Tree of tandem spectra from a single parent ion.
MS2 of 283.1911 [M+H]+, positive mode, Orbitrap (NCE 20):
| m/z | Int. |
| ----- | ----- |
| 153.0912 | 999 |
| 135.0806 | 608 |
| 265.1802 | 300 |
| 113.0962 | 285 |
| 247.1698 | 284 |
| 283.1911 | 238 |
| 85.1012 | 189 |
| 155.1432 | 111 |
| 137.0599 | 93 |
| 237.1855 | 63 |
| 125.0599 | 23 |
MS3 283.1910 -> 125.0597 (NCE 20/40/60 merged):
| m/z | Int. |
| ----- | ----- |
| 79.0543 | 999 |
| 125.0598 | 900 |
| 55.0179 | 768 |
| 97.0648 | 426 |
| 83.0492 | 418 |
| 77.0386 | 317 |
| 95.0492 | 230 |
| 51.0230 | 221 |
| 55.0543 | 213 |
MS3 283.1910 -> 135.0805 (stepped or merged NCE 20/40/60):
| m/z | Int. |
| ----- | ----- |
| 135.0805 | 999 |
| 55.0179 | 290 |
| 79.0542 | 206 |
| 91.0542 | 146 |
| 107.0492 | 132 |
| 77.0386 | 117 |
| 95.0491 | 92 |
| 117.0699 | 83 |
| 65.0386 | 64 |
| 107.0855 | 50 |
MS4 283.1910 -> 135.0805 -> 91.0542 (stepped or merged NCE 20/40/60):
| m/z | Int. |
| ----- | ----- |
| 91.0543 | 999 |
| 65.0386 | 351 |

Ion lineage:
C16H27O4+ -(C9H18O2)-> C7H9O2+
C16H27O4+ -(C7H16O3)-> C9H11O+ -(C2H4O)-> C7H7+
Q: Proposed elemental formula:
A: C16H26O4
Q: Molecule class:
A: Organoheterocyclic compounds > Benzopyrans
Q: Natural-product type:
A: Polyketides > Meroterpenoids
Q: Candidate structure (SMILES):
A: CCCCCCC(O)C1CCC2=C(O1)C(O)CCC2=O
Q: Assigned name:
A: Koninginin E
Q: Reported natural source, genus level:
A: Hypocrea
